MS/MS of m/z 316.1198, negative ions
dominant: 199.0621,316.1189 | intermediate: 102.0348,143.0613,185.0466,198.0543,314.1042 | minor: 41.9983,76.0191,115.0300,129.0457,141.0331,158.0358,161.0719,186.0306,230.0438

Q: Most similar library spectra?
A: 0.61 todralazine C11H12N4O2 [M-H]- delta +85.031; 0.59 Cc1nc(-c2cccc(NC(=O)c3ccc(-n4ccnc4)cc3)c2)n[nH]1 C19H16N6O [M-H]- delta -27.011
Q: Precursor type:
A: [M-H]-
Q: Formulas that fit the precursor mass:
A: C12H22F3NO3S (-0.5 ppm), C18H15N5O (-1.8 ppm), C8H21FN5O5P (+2.0 ppm), C9H23N3O7S (+4.4 ppm), C8H24N5O4PS (-5.0 ppm); 20 CHNOPSFCl formulas within 5 ppm
Q: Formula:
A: C18H15N5O
Q: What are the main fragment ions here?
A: 199.0621 C10H7N4O-; 198.0543 C10H6N4O-; 185.0466 C9H5N4O-; 143.0613 C9H7N2-; 102.0348 C7H4N-; 41.9983 CNO-
Q: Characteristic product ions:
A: 41.9983 = cyanate
Q: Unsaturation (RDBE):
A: 14
Q: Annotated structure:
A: C(c1nc2c3c(cccc3n1)C(=O)NN2)N1Cc2ccccc2C1
Q: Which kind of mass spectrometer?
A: Orbitrap ID-X, MSn scans merged into one pseudo-MS2
Q: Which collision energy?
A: NCE 20/40/45/60 merged
